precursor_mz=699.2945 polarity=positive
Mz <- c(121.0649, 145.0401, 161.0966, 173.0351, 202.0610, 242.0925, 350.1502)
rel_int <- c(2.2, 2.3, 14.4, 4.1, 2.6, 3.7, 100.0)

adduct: [2M+H]+
formula: C20H19N3O3
rdbe: 13
name: 2-{5-[3-(2-methoxyphenyl)pyrrolidine-1-carbonyl]-1,2-oxazol-3-yl}pyridine
smiles: COc1ccccc1C1CCN(C(=O)c2cc(-c3ccccn3)no2)C1
instrument: Bruker timsTOF Pro 2
collision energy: stepped 20/40/60 eV
ccs: 263.5
